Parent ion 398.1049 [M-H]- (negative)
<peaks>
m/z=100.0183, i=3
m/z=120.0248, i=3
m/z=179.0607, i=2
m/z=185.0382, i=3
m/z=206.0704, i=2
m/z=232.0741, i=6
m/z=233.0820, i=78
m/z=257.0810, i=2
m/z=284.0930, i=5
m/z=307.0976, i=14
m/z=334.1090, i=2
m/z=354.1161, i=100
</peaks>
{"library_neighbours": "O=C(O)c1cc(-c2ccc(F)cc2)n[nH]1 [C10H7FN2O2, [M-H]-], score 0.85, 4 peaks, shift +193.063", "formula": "C22H14FN5O2", "smiles": "c1ccc2cc(Cc3cnc4ncc(-c5ccc(C(=O)O)c(F)c5)nn34)ccc2n1", "instrument": "Orbitrap ID-X", "collision_energy": "merged NCE 15/20/60"}
